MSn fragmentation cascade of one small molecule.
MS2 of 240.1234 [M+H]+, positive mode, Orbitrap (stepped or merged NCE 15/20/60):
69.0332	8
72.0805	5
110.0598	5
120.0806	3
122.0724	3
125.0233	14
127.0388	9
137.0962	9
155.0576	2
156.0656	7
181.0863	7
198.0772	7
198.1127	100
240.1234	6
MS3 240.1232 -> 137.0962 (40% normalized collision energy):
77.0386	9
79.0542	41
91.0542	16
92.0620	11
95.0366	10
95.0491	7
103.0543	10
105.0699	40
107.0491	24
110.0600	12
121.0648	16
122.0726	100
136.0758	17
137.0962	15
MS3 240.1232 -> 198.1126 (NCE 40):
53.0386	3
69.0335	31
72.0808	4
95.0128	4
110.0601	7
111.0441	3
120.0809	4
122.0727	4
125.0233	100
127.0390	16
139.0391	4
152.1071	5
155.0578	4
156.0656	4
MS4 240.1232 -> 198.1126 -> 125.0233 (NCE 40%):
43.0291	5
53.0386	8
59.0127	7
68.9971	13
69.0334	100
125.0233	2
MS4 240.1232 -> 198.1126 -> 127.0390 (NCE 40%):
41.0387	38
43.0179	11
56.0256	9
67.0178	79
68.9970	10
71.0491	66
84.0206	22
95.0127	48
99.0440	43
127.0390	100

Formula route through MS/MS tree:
C12H18NO4+ -(C3H5NO3)-> C9H13O+
C12H18NO4+ -(C2H2O)-> C10H16NO3+ -(C4H11N)-> C6H5O3+
C12H18NO4+ -(C2H2O)-> C10H16NO3+ -(C4H9N)-> C6H7O3+
Formula	C12H17NO4
Class	Organoheterocyclic compounds > Pyrans > Pyranones and derivatives
Smiles	c1(OC)cc(C(NC(C)=O)C(C)C)oc(=O)c1
Name	Campyrone C
